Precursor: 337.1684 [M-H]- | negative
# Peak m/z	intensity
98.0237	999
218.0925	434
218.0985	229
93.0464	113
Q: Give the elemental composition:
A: C19H22N4O2
Q: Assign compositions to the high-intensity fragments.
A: 218.0925 C11H12N3O2-; 98.0237 C4H4NO2-; 93.0464 C5H5N2-
Q: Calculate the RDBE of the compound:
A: 11
Q: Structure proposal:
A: Cc1ccc(N2CC(C(=O)NCCNc3ccncc3)CC2=O)cc1
Q: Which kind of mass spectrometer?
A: Bruker timsTOF Pro 2
Q: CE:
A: stepped 20/40/60 eV
Q: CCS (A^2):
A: 196.8
